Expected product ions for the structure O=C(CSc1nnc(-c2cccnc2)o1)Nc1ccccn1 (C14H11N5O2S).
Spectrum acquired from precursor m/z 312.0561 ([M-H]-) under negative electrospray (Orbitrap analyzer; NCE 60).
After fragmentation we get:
118.040 100
57.975 44
41.998 40
146.035 23
110.006 6
159.030 5
115.981 4
90.034 4
238.073 4
